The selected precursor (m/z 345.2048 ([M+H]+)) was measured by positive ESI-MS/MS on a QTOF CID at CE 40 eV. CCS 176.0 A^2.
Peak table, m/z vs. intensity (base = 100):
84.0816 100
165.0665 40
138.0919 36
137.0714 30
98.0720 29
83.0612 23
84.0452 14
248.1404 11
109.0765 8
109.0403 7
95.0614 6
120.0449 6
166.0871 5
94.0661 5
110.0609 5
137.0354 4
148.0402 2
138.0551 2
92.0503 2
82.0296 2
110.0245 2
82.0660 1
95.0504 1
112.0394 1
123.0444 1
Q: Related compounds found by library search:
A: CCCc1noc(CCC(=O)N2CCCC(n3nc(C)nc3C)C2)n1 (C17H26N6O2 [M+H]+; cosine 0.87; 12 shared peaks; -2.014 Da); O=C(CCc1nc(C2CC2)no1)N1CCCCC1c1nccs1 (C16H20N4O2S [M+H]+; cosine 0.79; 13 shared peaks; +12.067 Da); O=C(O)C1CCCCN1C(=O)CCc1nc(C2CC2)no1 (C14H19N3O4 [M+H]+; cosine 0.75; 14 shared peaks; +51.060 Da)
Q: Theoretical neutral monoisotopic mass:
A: 344.1961
Q: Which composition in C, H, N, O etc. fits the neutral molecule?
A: C17H24N6O2
Q: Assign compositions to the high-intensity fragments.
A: 165.0665 C8H9N2O2+, 138.0919 C8H12NO+, 137.0714 C7H9N2O+, 98.0720 C4H8N3+, 84.0816 C5H10N+
Q: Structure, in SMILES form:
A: Cc1nc(C)n(C2CCCN(C(=O)CCc3nc(C4CC4)no3)C2)n1
